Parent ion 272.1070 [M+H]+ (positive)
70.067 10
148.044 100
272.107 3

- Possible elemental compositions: C19H13NO (0.0 ppm), C11H17N3O3S (+2.4 ppm), C11H17F4NS (-7.6 ppm); 27 CHNOPSFCl formulas within 10 ppm
- Candidate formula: C11H17N3O3S
- Molecular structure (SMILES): n1c(C2CCCN2S(C)(=O)=O)noc1C1CCC1
- MS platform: Bruker timsTOF Pro 2
- Which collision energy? 20/40/60 eV combined
- Collision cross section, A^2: 156.9
